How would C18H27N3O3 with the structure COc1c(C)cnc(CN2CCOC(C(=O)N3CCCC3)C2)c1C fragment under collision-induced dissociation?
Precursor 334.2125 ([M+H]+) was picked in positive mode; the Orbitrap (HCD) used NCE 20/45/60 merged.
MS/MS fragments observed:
93.0698=82
120.0807=341 C8H10N+
126.0913=23 C7H12NO+
136.0757=40 C8H10NO+
150.0913=189 C9H12NO+
151.0991=58 C9H13NO+
168.1020=113 C9H14NO2+
193.1336=192 C11H17N2O+
235.1444=209 C13H19N2O2+
263.1395=54 C14H19N2O3+
334.2130=999 C18H28N3O3+
